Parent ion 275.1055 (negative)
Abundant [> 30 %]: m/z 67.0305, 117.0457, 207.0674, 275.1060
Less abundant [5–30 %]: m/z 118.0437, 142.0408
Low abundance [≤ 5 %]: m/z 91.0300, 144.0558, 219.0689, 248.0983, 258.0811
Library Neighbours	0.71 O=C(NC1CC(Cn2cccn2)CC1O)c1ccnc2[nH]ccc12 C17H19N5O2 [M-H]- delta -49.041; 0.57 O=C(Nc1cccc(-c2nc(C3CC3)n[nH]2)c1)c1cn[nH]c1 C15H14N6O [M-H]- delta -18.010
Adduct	[M-H]-
Candidate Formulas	C12H21FN2S2 (-0.9 ppm), C15H12N6 (+1.6 ppm), C12H13FN6O (-2.6 ppm), C14H17ClN4 (-5.1 ppm); 25 CHNOPSFCl formulas within 10 ppm
Formula	C15H12N6
Fragments	207.0674 C12H7N4-, 142.0408 C8H4N3-, 117.0457 C7H5N2-, 67.0305 C3H3N2-
Smiles	N#Cc1ccc(NCc2cccnc2-n2cccn2)nc1
Instrument	Bruker timsTOF Pro 2
Collision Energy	20 eV
